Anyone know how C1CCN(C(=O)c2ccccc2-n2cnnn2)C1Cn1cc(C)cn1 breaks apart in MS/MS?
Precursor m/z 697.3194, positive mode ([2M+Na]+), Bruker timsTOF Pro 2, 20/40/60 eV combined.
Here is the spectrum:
167.022 19 C8H4N2NaO+
188.116 16 C9H15N3Na+
332.148 33
360.155 100 C17H19N7NaO+
CCS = 249.1
